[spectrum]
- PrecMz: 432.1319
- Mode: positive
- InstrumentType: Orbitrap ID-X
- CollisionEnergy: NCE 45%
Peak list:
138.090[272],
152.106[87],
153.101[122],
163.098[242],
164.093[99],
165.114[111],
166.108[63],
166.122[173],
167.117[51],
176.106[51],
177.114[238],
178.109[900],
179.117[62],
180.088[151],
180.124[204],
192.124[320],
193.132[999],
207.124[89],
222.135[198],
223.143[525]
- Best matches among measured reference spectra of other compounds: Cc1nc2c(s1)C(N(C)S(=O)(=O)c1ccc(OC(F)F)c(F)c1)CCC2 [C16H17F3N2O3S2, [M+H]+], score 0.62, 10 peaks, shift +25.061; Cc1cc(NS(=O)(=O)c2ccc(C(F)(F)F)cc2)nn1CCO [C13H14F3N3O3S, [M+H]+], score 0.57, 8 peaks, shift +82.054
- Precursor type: [M+H]+
- Possible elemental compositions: C18H25NO9S (-0.9 ppm), C13H26ClN5O7S (+1.1 ppm), C17H20F3N5O3S (+1.7 ppm), C14H19ClFN9O4 (+3.2 ppm), C14H27ClFN5O3S2 (+4.3 ppm); 110 CHNOPSFCl formulas within 5 ppm
- Which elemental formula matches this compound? C17H20F3N5O3S
- Equivalents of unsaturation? 9
- Proposed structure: FC(F)(F)c1cccc(S(=O)(=O)Nc2cnc(N3CCOCC3)nc2N(C)C)c1
